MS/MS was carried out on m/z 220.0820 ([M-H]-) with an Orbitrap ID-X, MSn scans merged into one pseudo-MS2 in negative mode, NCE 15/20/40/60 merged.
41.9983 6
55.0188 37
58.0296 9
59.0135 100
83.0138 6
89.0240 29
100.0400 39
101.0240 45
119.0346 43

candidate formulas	C7H10F3N5 (+2.0 ppm), C8H15NO6 (-3.0 ppm), C9H16FNO2S (+3.2 ppm)
formula	C8H15NO6
np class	Carbohydrates / Aminosugars and aminoglycosides / Aminosugars
smiles	CC(=O)NC1C(O)OC(CO)C(O)C1O
reported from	Homo sapiens, Escherichia coli, Caenorhabditis elegans
